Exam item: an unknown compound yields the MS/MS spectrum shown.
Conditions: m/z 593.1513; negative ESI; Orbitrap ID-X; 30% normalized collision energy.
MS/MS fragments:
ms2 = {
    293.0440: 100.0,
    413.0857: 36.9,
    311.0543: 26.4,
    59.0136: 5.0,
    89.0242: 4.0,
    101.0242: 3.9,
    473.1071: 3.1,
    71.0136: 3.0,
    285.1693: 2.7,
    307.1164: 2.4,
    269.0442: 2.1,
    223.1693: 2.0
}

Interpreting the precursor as [M-H]- gives M = 593.1513 + 1.0073, i.e. 594.1586 Da.
Of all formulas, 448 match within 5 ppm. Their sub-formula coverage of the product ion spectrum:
C29H33ClFO8P 0.0 ppm, 100%
C27H30O15 +0.2 ppm, 100%
C29H27FN4O7S +0.2 ppm, 100%
C30H33Cl2FO7 -0.3 ppm, 100%
C22H27N8O10P -0.3 ppm, 100%
Tied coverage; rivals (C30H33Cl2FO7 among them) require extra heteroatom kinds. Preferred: C27H30O15, +0.2 ppm, RDBE 13.
Annotated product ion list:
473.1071 C23H21O11-, loss of C4H8O4
413.0857 C21H17O9-, loss of a hexose (C6H12O6)
311.0543 C17H11O6-, loss of C10H18O9
293.0440 C17H9O5-, loss of C10H20O10
101.0242 C4H5O3-, loss of C23H24O12
89.0242 C3H5O3-, loss of C24H24O12
59.0136 C2H3O2-, loss of C25H26O13; acetate or sugar cross-ring ion
Observed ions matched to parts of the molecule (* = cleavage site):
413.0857 *C1C(c2c(O)cc(O)c3c(=O)cc(-c4ccc(O)cc4)oc23)OC(CO)C(O)C1O
NP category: Shikimates and Phenylpropanoids / Flavonoids / Flavones
Isolated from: Cannabis sativa, Trollius ledebouri and 1 more
With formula C27H30O15, the structure that explains the spectrum is O=c1cc(-c2ccc(O)cc2)oc2c(C3OC(CO)C(O)C(O)C3OC3OC(CO)C(O)C(O)C3O)c(O)cc(O)c12.
